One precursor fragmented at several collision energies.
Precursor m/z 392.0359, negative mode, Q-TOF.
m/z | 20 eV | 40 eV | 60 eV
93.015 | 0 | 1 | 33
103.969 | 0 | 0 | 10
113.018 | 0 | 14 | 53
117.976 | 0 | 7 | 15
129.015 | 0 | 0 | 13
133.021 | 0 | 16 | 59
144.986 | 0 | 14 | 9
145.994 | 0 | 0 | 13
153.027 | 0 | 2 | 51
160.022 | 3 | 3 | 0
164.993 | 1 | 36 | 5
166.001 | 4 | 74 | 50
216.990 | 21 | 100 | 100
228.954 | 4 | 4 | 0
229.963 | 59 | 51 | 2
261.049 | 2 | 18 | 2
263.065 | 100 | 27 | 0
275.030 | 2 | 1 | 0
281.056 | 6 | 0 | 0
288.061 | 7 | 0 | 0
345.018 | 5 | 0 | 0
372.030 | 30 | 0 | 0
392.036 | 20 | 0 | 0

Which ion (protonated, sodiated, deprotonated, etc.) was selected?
[M-H]-
Can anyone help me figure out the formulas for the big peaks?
372.030 C17H11FN3O2S2-; 93.015 C6H2F-
Molecular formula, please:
C17H13F2N3O2S2
Structure, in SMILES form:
O=S(=O)(Nc1nnc(C2(c3ccccc3)CC2)s1)c1c(F)cccc1F
